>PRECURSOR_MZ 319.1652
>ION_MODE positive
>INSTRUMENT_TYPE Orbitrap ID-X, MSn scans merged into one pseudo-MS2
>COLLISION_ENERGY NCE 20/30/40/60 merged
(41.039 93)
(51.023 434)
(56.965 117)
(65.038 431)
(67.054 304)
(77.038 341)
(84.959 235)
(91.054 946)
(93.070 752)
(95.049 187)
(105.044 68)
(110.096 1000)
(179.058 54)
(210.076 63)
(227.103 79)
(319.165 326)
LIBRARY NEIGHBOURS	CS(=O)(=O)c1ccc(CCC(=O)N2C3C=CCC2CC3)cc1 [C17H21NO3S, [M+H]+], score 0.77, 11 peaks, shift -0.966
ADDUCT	[M+H]+
NEUTRAL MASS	318.1580
FORMULA	C17H22N2O4
FRAGMENTS	110.096 C7H12N+, 93.070 C7H9+, 91.054 C7H7+
SMILES	COc1cc(NC(=O)N2C3C=CCC2CC3)cc(OC)c1OC
